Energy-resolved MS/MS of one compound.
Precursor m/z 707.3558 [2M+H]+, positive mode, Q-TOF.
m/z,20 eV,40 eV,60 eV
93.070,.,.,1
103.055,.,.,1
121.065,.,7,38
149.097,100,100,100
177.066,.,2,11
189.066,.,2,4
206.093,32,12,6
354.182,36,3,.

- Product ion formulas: 354.182 C20H24N3O3+, 206.093 C10H12N3O2+, 177.066 C9H9N2O2+, 149.097 C10H13O+, 121.065 C8H9O+
- Determine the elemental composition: C20H23N3O3
- Write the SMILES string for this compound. CCOc1ccc(C(C)NCc2nnc(-c3ccc(OC)cc3)o2)cc1
- Compound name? [1-(4-ethoxyphenyl)ethyl]({[5-(4-methoxyphenyl)-1,3,4-oxadiazol-2-yl]methyl})amine
